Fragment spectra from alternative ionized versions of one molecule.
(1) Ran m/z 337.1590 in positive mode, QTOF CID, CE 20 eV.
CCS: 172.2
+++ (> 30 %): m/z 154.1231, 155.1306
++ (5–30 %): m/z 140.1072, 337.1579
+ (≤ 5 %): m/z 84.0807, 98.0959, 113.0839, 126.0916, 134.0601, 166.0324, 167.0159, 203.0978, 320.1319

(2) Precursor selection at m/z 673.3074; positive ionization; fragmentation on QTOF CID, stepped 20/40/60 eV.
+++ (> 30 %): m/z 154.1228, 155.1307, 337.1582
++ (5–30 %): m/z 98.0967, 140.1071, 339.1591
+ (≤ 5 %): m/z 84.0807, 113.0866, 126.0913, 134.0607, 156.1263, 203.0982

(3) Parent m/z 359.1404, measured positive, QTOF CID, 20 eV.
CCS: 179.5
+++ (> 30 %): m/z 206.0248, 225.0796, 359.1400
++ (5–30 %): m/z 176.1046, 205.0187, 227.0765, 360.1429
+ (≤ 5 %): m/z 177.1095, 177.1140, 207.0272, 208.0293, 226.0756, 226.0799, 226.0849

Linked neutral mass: 336.1517 from 337.1590 as [M+H]+; 336.1501 from 673.3074 as [2M+H]+; 336.1512 from 359.1404 as [M+Na]+
Question: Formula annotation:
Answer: C17H24N2O3S
Question: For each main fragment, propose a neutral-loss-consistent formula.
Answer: from the [2M+H]+ precursor, 337.1582 C17H25N2O3S+; 154.1228 C9H16NO+; 140.1071 C8H14NO+; 98.0967 C6H12N+; 84.0807 C5H10N+
Question: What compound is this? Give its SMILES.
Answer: CC(C(=O)N1CCCCCC1)S(=O)Cc1cccc(C(N)=O)c1
